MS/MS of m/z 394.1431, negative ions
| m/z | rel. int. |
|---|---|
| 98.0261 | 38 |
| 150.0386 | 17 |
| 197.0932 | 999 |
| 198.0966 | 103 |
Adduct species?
[M+HCOO]-
Formulas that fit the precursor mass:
C10H26ClFN5O3P (+0.9 ppm), C20H19F4N (-1.3 ppm), C17H23N3O3S (-3.2 ppm); 62 CHNOPSFCl formulas within 10 ppm
Q: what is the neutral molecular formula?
C17H23N3O3S
Q: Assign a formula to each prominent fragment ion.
197.0932 C9H13N2O3-, 98.0261 C4H4NO2-
Enter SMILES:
CCNC(=O)C(C)NC(=O)CCC(=O)N1CCSc2ccccc21
Which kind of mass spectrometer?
Bruker timsTOF Pro 2
Energy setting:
20 eV
Collision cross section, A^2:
193.3
